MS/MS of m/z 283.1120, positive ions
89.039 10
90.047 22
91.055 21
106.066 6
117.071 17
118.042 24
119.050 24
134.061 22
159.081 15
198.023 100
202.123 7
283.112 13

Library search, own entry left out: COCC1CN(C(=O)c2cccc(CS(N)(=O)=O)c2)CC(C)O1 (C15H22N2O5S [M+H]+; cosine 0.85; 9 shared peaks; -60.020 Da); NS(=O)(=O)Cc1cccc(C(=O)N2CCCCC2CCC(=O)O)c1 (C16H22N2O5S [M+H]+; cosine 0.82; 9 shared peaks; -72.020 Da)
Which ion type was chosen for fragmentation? [M+H]+
Candidate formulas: C13H15F5O (+1.5 ppm), C11H23O4PS (-2.6 ppm), C13H18N2O3S (+3.2 ppm), C10H22N2O3S2 (-8.7 ppm); 31 CHNOPSFCl formulas within 10 ppm
What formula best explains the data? C13H18N2O3S
Can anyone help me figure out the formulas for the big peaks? 198.023 C8H8NO3S+, 134.061 C8H8NO+, 119.050 C8H7O+, 118.042 C8H6O+, 90.047 C7H6+
Structure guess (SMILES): c1ccc(CS(N)(=O)=O)cc1C(=O)NC(C)CC=C
Which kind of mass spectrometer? Bruker timsTOF Pro 2
CE: stepped 20/40/60 eV
CCS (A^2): 166.0
